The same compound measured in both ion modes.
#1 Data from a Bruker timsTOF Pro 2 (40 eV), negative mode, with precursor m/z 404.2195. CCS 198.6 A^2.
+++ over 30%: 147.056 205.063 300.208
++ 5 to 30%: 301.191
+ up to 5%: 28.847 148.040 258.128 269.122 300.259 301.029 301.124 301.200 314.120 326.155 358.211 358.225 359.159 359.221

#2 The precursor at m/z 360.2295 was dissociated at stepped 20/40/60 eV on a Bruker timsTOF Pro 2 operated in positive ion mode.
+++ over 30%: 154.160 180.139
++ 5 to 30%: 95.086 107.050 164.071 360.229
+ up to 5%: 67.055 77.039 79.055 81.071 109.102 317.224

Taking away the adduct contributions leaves 359.2213 from 404.2195 as [M+HCOO]-, 359.2222 from 360.2295 as [M+H]+.
Formula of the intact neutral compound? C20H29N3O3
Give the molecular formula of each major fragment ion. from the [M+HCOO]- precursor, 301.191 C18H25N2O2-; 300.208 C18H26N3O-; 205.063 C10H9N2O3-; 147.056 C8H7N2O-
Structure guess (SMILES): NC(=O)COc1cccc(CNC(=O)N2CCC(C3CCCC3)CC2)c1
